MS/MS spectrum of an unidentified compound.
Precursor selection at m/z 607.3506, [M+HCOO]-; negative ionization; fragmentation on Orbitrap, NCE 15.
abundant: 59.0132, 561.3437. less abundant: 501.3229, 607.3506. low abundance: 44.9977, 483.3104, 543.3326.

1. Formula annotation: C32H50O8
2. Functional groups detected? ester; ketone; alcohol; steroid-type tetracycle
3. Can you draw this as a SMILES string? CC(=O)OC(C)(C)CCC(=O)C(C)(O)C1C(O)CC2(C)C3CC=C4C(CC(O)C(O)C4(C)C)C3(C)C(=O)CC12C
4. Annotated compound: Cucurbitacin IIa
